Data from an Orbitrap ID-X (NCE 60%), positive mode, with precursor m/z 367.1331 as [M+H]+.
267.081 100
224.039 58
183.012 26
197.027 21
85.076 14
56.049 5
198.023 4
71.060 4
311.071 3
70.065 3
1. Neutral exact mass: 366.1259
2. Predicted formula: C17H20ClFN4O2
3. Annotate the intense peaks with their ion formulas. 267.081 C12H13ClFN4+, 224.039 C10H8ClFN3+, 183.012 C8H5ClFN2+, 85.076 C4H9N2+, 56.049 C3H6N+
4. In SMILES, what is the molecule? Clc1cc(F)c2ncnc(N3CCN(C(=O)OC(C)(C)C)CC3)c2c1
